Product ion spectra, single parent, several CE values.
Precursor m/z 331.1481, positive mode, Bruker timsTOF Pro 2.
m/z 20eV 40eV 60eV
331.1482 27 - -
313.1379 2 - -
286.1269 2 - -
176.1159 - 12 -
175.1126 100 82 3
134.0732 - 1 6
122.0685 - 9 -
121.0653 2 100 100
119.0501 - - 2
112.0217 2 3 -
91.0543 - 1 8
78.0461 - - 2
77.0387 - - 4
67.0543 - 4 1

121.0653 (C8H9O+) becomes the base peak at high energy, while 175.1126 (C12H15O+) holds that role at low energy.
{"adduct": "[M+H]+", "formula": "C18H22N2O2S", "name": "1-(4-methoxyphenyl)-N-[(2-methyl-1,3-thiazol-4-yl)methyl]cyclopentane-1-carboxamide", "smiles": "COc1ccc(C2(C(=O)NCc3csc(C)n3)CCCC2)cc1"}
